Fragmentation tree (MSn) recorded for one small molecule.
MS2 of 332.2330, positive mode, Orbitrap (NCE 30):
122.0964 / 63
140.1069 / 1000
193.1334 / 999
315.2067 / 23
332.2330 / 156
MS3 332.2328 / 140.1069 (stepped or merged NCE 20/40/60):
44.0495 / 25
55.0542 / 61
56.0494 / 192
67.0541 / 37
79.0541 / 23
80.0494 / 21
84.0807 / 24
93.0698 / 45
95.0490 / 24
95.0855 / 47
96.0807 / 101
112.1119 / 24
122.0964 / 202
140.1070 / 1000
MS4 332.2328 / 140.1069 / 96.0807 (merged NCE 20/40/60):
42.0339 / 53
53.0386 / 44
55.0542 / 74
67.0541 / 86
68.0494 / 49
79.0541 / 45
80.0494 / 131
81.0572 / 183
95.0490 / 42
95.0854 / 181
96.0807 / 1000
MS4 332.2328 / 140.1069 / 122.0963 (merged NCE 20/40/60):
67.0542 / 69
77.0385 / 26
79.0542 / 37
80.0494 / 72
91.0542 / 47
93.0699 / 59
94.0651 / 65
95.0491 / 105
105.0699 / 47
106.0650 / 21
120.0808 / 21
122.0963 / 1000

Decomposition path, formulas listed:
C19H30N3O2+, minus C11H16N2O gives C8H14NO+, minus C2H4O gives C6H10N+
C19H30N3O2+, minus C11H16N2O gives C8H14NO+, minus H2O gives C8H12N+
adduct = [M+H]+
formula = C19H29N3O2
smiles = COc1cccc(N2CCN(C(=O)CCC3CCNCC3)CC2)c1
